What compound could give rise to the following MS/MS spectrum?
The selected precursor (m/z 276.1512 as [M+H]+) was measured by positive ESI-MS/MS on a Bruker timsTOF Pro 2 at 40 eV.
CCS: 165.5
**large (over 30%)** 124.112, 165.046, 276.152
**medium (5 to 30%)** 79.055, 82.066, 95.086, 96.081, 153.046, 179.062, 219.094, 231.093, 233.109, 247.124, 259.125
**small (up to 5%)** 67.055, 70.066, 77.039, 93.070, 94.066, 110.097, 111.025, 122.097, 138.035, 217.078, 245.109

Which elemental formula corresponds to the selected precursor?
C15H19FN3O+
Which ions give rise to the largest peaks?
165.046 C8H6FN2O+; 153.046 C7H6FN2O+; 124.112 C8H14N+; 96.081 C6H10N+; 95.086 C7H11+
m/z 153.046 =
C7H6FN2O+
Lost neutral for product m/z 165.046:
C7H13N
Which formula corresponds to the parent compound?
C15H18FN3O
Count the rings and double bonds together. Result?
8
SMILES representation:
Fc1ccc2oc(N3CCC4(CCNC4)CC3)nc2c1
